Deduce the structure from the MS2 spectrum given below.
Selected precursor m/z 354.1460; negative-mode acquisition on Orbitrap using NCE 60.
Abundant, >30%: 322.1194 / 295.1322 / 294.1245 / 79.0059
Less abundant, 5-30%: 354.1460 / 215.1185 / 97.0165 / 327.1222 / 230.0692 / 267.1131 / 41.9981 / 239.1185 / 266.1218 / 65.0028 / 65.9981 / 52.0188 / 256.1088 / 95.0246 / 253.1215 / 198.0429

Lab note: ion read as [M-H]-, so M = 354.1460 + 1.0073 = 355.1533 Da.
Within 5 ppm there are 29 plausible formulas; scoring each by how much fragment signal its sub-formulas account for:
C19H21N3O4 +0.2 ppm, 97%
C11H25N5O6S +2.0 ppm, 99%
C13H22N7O3P +3.1 ppm, 97%
Result: C19H21N3O4 (+0.2 ppm, RDBE 11). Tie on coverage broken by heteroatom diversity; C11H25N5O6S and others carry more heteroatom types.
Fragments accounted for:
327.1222 C17H17N3O4-, loss of C2H3
322.1194 C18H16N3O3-, loss of methanol (CH4O)
294.1245 C17H16N3O2-, loss of C2H4O2
267.1131 C16H15N2O2-, loss of C3H5NO2
256.1088 C14H14N3O2-, loss of C5H6O2
230.0692 C12H10N2O3-, loss of C7H10NO
79.0059 C4HNO-, loss of C15H19N2O3
65.9981 C3NO-, loss of C16H20N2O3
41.9981 CNO-, loss of C18H20N2O3; cyanate
Conclusion: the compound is COC(=O)Cc1cc(=O)n(-c2ccc(C(=O)N3C4CCC3CC4)cc2)[nH]1, formula C19H21N3O4.
